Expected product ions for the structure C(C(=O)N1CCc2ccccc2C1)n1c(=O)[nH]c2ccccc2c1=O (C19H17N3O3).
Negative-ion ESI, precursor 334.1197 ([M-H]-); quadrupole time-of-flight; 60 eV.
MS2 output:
102.034|4 (C7H4N-) / 118.029|2 / 130.065|2 (C9H8N-) / 145.041|16 (C8H5N2O-) / 156.033|28 (C9H4N2O-) / 157.040|100 (C9H5N2O-) / 161.036|4 (C8H5N2O2-)
CCS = 174.7
